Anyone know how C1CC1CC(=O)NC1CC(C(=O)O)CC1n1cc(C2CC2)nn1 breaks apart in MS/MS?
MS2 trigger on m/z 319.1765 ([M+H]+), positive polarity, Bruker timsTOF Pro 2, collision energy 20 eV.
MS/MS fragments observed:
m/z 319.178 height 1.000 label C16H23N4O3+, m/z 209.129 height 0.823, m/z 237.135 height 0.684 label C11H17N4O2+, m/z 192.105 height 0.663 label C11H14NO2+, m/z 128.071 height 0.651 label C6H10NO2+, m/z 191.119 height 0.557, m/z 291.171 height 0.521, m/z 235.108 height 0.341, m/z 146.097 height 0.278 label C10H12N+, m/z 217.098 height 0.189, m/z 263.140 height 0.183, m/z 263.115 height 0.133 label C12H15N4O3+, m/z 273.161 height 0.121, m/z 110.072 height 0.112 label C5H8N3+, m/z 174.092 height 0.091 label C11H12NO+, m/z 82.066 height 0.088 label C5H8N+, m/z 273.122 height 0.063, m/z 272.118 height 0.061, m/z 189.103 height 0.054 label C11H13N2O+, m/z 164.108 height 0.048 label C10H14NO+
Collision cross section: 172.0
